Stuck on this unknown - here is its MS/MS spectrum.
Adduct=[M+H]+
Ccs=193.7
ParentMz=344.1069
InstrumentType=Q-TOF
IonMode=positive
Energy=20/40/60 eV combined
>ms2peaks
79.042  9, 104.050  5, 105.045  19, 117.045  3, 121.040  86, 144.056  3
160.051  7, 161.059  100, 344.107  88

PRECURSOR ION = C17H18N3O3S+
FRAGMENTS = 160.051 C8H6N3O+; 117.045 C7H5N2+; 79.042 C5H5N+
FORMULA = C17H17N3O3S
GROUPS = aniline nitrogen, sulfonamide, benzene ring, pyridine
SMILES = CC(C)c1cccc(S(=O)(=O)Nc2cc(-c3cccnc3)on2)c1
